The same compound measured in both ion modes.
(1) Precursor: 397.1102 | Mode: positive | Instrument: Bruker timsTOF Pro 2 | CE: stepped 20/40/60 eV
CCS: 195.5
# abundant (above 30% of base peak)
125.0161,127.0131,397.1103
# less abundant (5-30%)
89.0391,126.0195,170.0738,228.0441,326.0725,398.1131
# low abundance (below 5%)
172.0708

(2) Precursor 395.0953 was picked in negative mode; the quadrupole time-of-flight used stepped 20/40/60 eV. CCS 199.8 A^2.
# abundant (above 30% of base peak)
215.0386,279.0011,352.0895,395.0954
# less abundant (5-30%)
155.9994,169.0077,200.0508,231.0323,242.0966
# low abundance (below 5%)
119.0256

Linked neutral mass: 396.1029 from 397.1102 as [M+H]+; 396.1026 from 395.0953 as [M-H]-
Question: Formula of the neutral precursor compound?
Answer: C17H21ClN4O3S
Question: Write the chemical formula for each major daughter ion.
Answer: from the [M-H]- precursor, 169.0077 C6H5N2O2S-; 119.0256 C6H3N2O-
Question: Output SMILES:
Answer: CCN(Cc1cccc(Cl)c1)C(=O)Nc1ccc(S(=O)(=O)N(C)C)cn1
Question: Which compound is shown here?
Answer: 3-[(3-chlorophenyl)methyl]-1-[5-(dimethylsulfamoyl)pyridin-2-yl]-3-ethylurea
